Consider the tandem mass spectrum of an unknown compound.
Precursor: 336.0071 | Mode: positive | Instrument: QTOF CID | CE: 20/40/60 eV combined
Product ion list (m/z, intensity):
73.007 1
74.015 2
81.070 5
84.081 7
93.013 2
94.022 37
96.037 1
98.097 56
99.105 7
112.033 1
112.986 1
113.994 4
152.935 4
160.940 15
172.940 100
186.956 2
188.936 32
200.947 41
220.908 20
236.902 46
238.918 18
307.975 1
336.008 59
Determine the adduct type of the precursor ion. [M+H-H2O]+. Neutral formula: C12H17BrFNO3S. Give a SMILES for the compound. c1(Br)cc(F)ccc1S(=O)(=O)N(CC)CC(C)(C)O. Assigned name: 2-bromo-N-ethyl-4-fluoro-N-(2-hydroxy-2-methylpropyl)benzene-1-sulfonamide.
